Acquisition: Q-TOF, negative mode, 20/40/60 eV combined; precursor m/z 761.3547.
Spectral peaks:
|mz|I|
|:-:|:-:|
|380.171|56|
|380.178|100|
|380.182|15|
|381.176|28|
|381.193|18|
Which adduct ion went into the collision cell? [2M-H]-
Formula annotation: C20H23N5O3
Write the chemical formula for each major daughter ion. 380.171 C20H22N5O3-
